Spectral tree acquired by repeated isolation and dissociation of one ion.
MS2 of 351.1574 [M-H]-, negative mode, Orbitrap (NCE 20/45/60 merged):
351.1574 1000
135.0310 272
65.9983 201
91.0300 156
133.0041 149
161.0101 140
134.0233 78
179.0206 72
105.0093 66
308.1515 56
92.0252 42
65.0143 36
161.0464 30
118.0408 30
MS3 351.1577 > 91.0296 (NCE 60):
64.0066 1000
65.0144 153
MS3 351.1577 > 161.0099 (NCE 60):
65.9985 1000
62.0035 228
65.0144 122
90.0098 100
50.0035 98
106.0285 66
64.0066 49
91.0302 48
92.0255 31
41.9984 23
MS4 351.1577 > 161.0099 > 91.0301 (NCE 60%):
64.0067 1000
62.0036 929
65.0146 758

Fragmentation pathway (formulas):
C18H19N6O2- -(C13H16N4O2)-> C5H3N2-
C18H19N6O2- -(C12H18N2)-> C6HN4O2-
Question: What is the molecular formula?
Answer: C18H20N6O2
Question: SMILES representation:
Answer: Cc1cccc(N2CCN(C(=O)c3[nH]nc4c(=O)[nH]cnc34)CC2)c1C
